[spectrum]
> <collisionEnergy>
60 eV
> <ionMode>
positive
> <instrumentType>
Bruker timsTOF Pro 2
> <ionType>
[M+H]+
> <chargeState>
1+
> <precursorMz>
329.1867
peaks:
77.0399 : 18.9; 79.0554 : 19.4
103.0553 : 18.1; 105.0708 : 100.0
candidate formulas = C12H30ClN4O2P (-0.2 ppm), C19H24N2O3 (+2.2 ppm), C17H29O4P (-2.8 ppm); 37 CHNOPSFCl formulas within 10 ppm
formula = C19H24N2O3
diagnostic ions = 77.0399 = phenyl
smiles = Cc1ccc(CN(CCO)C(=O)c2coc(C3CCCC3)n2)cc1
